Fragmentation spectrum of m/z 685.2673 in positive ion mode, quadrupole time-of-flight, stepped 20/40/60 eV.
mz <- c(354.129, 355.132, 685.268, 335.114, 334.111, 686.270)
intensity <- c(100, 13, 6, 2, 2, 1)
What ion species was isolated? [2M+Na]+. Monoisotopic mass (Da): 331.1388. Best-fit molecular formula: C14H25N3O2S2.
